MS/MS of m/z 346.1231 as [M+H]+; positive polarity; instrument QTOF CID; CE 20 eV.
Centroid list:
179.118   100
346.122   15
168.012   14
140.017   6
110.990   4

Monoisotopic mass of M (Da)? 345.1147. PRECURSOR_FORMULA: C17H20N3O3S+. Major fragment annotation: 179.118 C10H15N2O+, 168.012 C7H6NO2S+, 140.017 C6H6NOS+, 110.990 C5H3OS+. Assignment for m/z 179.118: C10H15N2O+. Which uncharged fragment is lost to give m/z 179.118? C7H5NO2S. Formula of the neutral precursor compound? C17H19N3O3S. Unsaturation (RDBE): 10. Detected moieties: amide; phenol; aniline nitrogen; benzene ring; piperazine; thiophene. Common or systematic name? N-{2-[4-(2-hydroxyphenyl)piperazin-1-yl]-2-oxoethyl}thiophene-2-carboxamide. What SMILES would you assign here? O=C(NCC(=O)N1CCN(c2ccccc2O)CC1)c1cccs1.
